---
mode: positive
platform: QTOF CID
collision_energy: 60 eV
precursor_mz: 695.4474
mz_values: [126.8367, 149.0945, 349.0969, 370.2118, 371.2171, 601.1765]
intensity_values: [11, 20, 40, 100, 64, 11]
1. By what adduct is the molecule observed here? [2M+H]+
2. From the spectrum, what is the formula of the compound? C19H29N3O3
3. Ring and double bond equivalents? 7
4. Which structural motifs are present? amide, methoxy, urea, benzene ring, piperidine
5. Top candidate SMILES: O=C(NCCc1cc(C)ccc1OC)N1CCC(CC(=O)NC)CC1
